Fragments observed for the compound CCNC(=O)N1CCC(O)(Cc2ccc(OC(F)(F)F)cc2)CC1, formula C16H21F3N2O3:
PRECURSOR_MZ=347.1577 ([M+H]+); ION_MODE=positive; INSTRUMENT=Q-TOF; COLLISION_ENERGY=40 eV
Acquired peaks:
82.066 102 C5H8N+
83.073 119 C5H9N+
127.055 155
130.067 67
131.074 83
143.087 49
175.038 698 C8H6F3O+
189.053 201 C9H8F3O+
199.037 103 C10H6F3O+
201.053 292 C10H8F3O+
213.053 235 C11H8F3O+
214.051 238
215.068 55 C11H10F3O+
216.064 903 C10H9F3NO+
226.061 59 C12H9F3O+
227.070 68
229.084 572 C12H12F3O+
241.085 78
242.081 126 C14H12NO3+
258.111 999 C15H16NO3+
Ion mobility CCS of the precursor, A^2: 183.8
